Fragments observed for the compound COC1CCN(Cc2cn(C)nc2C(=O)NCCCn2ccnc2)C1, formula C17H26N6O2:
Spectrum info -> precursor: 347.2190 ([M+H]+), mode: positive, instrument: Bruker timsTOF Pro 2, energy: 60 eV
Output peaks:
109.0408:14[C5H5N2O+] 123.0560:100[C6H7N2O+] 132.0560:18[C7H6N3+] 134.0721:11[C7H8N3+] 150.0671:34[C7H8N3O+] 162.0667:13[C8H8N3O+] 174.0554:12 189.0780:99[C9H9N4O+]
